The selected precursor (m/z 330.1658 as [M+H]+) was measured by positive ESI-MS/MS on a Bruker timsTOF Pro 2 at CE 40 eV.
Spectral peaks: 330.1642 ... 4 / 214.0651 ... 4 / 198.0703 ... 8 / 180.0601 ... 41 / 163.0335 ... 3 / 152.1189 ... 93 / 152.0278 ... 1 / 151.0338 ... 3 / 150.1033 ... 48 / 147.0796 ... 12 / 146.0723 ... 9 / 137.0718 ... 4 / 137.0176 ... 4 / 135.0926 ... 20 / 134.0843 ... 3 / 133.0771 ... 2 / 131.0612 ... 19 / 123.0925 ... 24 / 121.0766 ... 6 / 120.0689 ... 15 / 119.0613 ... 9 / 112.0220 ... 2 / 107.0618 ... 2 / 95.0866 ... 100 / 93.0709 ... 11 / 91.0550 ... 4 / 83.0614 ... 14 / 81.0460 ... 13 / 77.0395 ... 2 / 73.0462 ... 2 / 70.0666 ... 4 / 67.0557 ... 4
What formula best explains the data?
C15H24FN3O2S
Connectivity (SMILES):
O=S(=O)(CC1CCCC1CF)N1CCCC(c2ccn[nH]2)C1
